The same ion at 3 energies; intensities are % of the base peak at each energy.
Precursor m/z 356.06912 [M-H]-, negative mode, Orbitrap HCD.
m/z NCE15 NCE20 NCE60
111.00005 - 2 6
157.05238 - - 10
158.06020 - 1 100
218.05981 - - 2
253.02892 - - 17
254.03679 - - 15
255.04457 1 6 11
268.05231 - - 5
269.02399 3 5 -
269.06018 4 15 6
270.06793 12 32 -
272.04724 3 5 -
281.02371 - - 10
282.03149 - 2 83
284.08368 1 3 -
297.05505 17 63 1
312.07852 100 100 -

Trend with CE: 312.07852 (C18H15ClNO2-) dominant early, 158.06020 (C10H8NO-) dominant late.
FRAGMENTS: 312.07852 C18H15ClNO2-; 297.05505 C17H12ClNO2-; 282.03149 C16H9ClNO2-; 270.06793 C16H13ClNO-; 254.03679 C15H9ClNO-; 158.06020 C10H8NO-; 157.05238 C10H7NO-
FORMULA: C19H16ClNO4
CLASS: Indoles and derivatives / Benzoylindoles
NP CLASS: Alkaloids > Tryptophan alkaloids
SMILES: COc1ccc2c(c1)c(CC(=O)O)c(C)n2C(=O)c1ccc(Cl)cc1
NAME: indomethacin
REPORTED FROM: Penicillium purpurogenum, Penicillium chrysogenum
